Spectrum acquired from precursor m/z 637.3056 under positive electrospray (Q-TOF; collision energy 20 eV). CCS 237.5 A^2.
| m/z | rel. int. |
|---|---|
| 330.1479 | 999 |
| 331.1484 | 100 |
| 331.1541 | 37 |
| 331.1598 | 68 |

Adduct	[2M+Na]+
Neutral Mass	307.1584
Formula	C17H22FNO3
Precursor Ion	C34H44F2N2NaO6+
